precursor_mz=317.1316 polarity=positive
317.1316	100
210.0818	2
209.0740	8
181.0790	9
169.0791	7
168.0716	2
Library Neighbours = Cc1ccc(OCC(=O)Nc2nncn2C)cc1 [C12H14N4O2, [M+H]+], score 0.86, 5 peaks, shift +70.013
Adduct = [M+H]+
Formula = C17H20N2O2S
Rdbe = 9
Groups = amide; benzene ring; thiazole
Smiles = Cc1cccc(OCC(=O)Nc2nc3c(s2)CCC(C)C3)c1
Name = 2-(3-methylphenoxy)-N-(5-methyl-4,5,6,7-tetrahydro-1,3-benzothiazol-2-yl)acetamide
Instrument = Orbitrap ID-X
Collision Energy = NCE 20
